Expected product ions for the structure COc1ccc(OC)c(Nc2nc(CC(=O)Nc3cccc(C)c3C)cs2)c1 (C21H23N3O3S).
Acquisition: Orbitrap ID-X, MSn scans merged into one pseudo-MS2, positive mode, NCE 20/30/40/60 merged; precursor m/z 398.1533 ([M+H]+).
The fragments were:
44.9793;5 | 70.9949;4 | 100.0214;6 (C4H6NS+) | 120.0807;6 (C8H10N+) | 148.0756;12 (C9H10NO+) | 163.0323;7 | 175.0324;8 (C9H7N2S+) | 186.0423;4 | 191.0273;13 (C9H7N2OS+) | 201.0658;13 | 203.0274;4 (C10H7N2OS+) | 217.0431;6 (C11H9N2OS+) | 218.0510;19 (C11H10N2OS+) | 219.0225;36 (C10H7N2O2S+) | 234.0459;13 (C11H10N2O2S+) | 249.0693;100 (C12H13N2O2S+) | 251.0849;10 (C12H15N2O2S+) | 277.0643;11 (C13H13N2O3S+) | 380.1428;5 (C21H22N3O2S+) | 398.1532;80 (C21H24N3O3S+)
